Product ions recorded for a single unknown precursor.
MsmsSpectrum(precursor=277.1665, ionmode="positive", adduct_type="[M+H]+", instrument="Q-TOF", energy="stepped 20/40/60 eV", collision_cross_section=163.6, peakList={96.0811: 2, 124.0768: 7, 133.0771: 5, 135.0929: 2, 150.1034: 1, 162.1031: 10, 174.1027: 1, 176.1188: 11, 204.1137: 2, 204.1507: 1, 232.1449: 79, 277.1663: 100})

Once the [M+H]+ adduct is accounted for, M = 277.1665 - 1.0073 = 276.1592 Da.
There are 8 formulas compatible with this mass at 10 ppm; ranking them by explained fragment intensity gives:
C14H20N4O2 +2.2 ppm, 100%
C12H25N2O3P -3.8 ppm, 96%
C13H25ClN2O2 -4.5 ppm, 90%
C11H21FN4O3 -2.0 ppm, 79%
Highest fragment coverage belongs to C14H20N4O2, which deviates by +2.2 ppm and has RDBE 7.
Peak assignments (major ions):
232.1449 C13H18N3O+, loss of formamide (or NH3 + CO) (CH3NO)
176.1188 C10H14N3+, loss of C4H7NO2
162.1031 C9H12N3+, loss of C5H9NO2
133.0771 C8H9N2+, loss of C6H12N2O2
In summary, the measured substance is c1(C2CC2)nc(C)cc(N2CCCC(O)(C(N)=O)C2)n1, of composition C14H20N4O2.
